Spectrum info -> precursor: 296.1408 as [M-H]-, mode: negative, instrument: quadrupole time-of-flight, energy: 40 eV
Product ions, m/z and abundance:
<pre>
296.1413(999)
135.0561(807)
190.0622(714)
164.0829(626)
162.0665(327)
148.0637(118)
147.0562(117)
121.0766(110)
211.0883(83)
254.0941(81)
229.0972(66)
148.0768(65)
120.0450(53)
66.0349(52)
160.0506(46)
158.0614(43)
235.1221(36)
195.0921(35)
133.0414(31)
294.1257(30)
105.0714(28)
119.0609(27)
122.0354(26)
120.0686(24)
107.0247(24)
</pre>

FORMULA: C17H19N3O2
SMILES: Cc1cccc(C(=O)NCc2cc(=O)[nH]c(C3CC3)n2)c1C
